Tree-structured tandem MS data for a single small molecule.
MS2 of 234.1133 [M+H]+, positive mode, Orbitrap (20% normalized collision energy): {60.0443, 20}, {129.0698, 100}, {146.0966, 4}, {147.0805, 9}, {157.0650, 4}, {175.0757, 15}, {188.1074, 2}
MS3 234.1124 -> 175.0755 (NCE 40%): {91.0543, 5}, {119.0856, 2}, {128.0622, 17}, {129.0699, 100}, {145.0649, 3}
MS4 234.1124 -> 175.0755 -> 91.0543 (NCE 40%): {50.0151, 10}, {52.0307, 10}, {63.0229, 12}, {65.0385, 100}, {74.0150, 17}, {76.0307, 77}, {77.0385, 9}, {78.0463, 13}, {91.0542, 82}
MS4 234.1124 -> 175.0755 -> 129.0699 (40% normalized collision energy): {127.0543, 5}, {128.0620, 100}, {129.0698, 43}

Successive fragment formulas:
C13H16NO3+ -(C2H5NO)-> C11H11O2+ -(C4H4O2)-> C7H7+
C13H16NO3+ -(C2H5NO)-> C11H11O2+ -(CH2O2)-> C10H9+
Formula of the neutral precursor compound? C13H15NO3. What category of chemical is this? Benzenoids / Naphthalenes. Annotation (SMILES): C1(NC(C)=O)(C(=O)O)CCCc2ccccc21.
